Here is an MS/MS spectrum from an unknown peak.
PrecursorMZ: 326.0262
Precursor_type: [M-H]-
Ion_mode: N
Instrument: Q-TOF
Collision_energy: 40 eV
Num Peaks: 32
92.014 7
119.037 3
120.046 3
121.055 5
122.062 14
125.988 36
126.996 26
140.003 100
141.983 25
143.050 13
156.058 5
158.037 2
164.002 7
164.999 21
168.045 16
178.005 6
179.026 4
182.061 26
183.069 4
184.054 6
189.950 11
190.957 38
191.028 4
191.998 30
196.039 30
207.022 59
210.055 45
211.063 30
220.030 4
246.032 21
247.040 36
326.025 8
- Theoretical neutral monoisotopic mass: 327.0332
- Any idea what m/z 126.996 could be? C6H4ClO-
- Empirical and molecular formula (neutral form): C14H14ClNO4S
- RDBE: 8
- SMILES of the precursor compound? COc1ccc(S(=O)(=O)Nc2ccc(C)c(O)c2)cc1Cl
- What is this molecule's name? 3-chloro-N-(3-hydroxy-4-methylphenyl)-4-methoxybenzene-1-sulfonamide
